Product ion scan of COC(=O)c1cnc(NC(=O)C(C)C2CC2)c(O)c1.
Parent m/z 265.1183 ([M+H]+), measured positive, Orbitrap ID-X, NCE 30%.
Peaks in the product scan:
+++ (above 30% of base peak) | 195.0402, 169.0609, 69.0698
++ (5-30%) | 97.0647
+ (below 5%) | 265.1188, 170.0450, 41.0386
